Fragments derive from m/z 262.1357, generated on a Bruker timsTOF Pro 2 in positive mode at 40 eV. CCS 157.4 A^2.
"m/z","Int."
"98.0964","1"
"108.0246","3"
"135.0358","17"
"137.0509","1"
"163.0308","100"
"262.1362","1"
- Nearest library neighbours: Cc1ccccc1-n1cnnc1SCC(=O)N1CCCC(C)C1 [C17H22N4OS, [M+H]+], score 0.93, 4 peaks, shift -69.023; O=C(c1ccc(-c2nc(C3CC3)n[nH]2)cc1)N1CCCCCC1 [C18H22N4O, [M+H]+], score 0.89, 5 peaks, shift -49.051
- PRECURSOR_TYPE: [M+H]+
- Possible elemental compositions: C6H18ClF2N7 (+1.5 ppm), C14H16FN3O (+2.6 ppm), C12H21FNO2P (-3.7 ppm), C8H18F3N3O3 (-6.1 ppm), C17H15N3 (+7.0 ppm); 12 CHNOPSFCl formulas within 10 ppm
- Identify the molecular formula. C14H16FN3O
- What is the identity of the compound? 5-(azepane-1-carbonyl)-4-fluoro-1H-1,3-benzodiazole
- Annotation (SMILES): C(=O)(c1ccc2[nH]cnc2c1F)N1CCCCCC1
